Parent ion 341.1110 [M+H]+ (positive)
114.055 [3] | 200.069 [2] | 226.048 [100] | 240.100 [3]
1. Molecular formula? C16H15F3N2O3
2. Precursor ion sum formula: C16H16F3N2O3+
3. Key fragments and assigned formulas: 226.048 C11H7F3NO+
4. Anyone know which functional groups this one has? carboxylic acid, amide, benzene ring, indole, trifluoromethyl
5. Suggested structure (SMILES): Cn1c(C(=O)N(CC(=O)O)C2CC2)cc2cc(C(F)(F)F)ccc21
6. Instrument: Bruker timsTOF Pro 2
7. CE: 20 eV
8. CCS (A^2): 244.9
